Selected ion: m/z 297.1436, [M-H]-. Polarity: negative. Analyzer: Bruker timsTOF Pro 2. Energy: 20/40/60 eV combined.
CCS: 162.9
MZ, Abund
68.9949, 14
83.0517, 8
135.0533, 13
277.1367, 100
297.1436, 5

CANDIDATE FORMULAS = C12H21F3N2O3 (+1.5 ppm), C14H22N2O5 (-6.7 ppm), C10H18F4N6 (-6.8 ppm), C20H23Cl (+6.9 ppm), C15H26N2S2 (-9.6 ppm); 27 CHNOPSFCl formulas within 10 ppm
FORMULA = C12H21F3N2O3
SMILES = COCC(O)CN1CCCC(C(=O)NCC(F)(F)F)C1
